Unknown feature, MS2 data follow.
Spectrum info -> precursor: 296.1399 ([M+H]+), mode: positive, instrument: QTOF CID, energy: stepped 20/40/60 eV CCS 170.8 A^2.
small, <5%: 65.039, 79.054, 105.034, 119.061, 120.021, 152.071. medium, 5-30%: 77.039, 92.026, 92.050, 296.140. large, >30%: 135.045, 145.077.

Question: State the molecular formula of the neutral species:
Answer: C17H17N3O2
Question: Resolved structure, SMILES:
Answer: COc1ccccc1C(=O)NC(C)c1nc2ccccc2[nH]1
